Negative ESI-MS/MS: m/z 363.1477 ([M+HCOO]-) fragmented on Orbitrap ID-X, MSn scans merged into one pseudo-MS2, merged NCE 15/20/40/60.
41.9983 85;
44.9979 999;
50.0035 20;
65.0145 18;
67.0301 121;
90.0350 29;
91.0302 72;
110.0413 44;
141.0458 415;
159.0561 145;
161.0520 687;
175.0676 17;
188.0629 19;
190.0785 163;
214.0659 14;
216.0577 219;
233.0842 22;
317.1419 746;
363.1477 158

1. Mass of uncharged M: 318.1492
2. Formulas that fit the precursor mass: C16H19FN4O2 (+0.9 ppm), C12H24F2O7 (+1.5 ppm), C11H22F4N4S (-2.0 ppm), C11H20ClFN8 (+3.6 ppm); 17 CHNOPSFCl formulas within 5 ppm
3. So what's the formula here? C16H19FN4O2
4. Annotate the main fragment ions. 317.1419 C16H18FN4O2-, 216.0577 C11H7FN3O-, 190.0785 C10H9FN3-, 161.0520 C9H6FN2-, 141.0458 C9H5N2-, 67.0301 C3H3N2-, 41.9983 CNO-
5. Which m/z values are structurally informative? 41.9983 = cyanate
6. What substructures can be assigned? urea, benzene ring, imidazole, aryl fluoride
7. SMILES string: CC1(NC(=O)NCc2ccc(-n3ccnc3)c(F)c2)CCOC1
